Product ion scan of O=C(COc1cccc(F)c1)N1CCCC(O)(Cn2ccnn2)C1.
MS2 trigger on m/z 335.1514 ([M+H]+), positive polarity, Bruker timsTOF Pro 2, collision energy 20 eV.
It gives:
strong (>30%): 335.1516 [C16H20FN4O3+] 248.1087 [C14H15FNO2+] 220.1138 [C13H15FNO+] 96.0816 [C6H10N+]
medium (5-30%): 307.1495 266.1201 [C14H17FNO3+] 236.1089 [C13H15FNO2+] 126.0921 [C7H12NO+] 125.0407 [C7H6FO+] 109.0893
weak (<5%): 317.1418 [C16H18FN4O2+] 252.1039 [C13H15FNO3+] 138.0921 125.0842 114.0915 [C6H12NO+] 112.0765 [C6H10NO+] 108.0818 97.0656 [C6H9O+]
CCS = 170.3
